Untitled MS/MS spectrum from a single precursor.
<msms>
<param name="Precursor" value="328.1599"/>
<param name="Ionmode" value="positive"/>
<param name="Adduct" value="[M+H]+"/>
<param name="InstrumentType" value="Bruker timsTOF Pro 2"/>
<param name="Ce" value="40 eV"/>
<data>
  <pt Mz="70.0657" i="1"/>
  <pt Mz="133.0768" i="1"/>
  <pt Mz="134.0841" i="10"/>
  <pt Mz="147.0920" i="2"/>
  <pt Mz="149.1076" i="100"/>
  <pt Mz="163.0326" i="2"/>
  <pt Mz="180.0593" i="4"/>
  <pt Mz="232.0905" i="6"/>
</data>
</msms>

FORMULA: C17H21N5S
SMILES: c1(C)[nH]c(C2CCCN2c2nc(CC)nc3sccc23)nc1C
